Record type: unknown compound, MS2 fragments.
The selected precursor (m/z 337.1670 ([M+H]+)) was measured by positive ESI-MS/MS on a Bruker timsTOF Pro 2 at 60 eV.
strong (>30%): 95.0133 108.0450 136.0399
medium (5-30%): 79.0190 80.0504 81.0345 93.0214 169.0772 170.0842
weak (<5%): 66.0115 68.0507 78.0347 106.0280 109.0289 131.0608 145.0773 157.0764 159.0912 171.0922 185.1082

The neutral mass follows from [M+H]+ as 337.1670 - 1.0073 = 336.1597 Da.
formula_candidates=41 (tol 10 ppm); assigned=C19H20N4O2; error=+3.3 ppm; rdbe=12
MS2 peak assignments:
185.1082 C12H13N2+, loss of C7H8N2O2
170.0842 C11H10N2+, loss of C8H11N2O2
169.0772 C11H9N2+, loss of C8H12N2O2
136.0399 C7H6NO2+, loss of C12H15N3
108.0450 C6H6NO+, loss of C13H15N3O
81.0345 C5H5O+, loss of C14H16N4O
80.0504 C5H6N+, loss of C14H15N3O2
79.0190 C5H3O+, loss of C14H18N4O
Structural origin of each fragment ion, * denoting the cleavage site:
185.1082 *CCCC(C*)c1nc2ccccc2[nH]1
136.0399 *C(=O)c1ccc(OC)nc1
108.0450 *c1ccc(OC)nc1
Identified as 2-[1-(6-methoxypyridine-3-carbonyl)piperidin-3-yl]-1H-1,3-benzodiazole (C19H20N4O2); SMILES: n1c(C2CCCN(C(=O)c3ccc(OC)nc3)C2)[nH]c2ccccc12
Stereochemistry: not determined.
